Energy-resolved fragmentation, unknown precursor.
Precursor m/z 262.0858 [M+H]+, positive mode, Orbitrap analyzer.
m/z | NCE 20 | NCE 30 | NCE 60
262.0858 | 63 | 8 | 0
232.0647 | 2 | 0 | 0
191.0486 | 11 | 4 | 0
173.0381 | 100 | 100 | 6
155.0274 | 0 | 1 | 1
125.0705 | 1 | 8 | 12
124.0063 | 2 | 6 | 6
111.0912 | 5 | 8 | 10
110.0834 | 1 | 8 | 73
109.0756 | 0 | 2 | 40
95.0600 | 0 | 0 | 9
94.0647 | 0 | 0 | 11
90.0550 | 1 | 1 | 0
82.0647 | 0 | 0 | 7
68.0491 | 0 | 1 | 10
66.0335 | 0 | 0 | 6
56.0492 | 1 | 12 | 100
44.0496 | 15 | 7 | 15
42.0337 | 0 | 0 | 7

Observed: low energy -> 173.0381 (C6H9N2O2S+) base peak; high energy -> 56.0492 (C3H6N+) base peak.
{"formula": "C9H15N3O4S", "smiles": "Cc1nn(C)c(C)c1S(=O)(=O)N(C)CC(=O)O"}
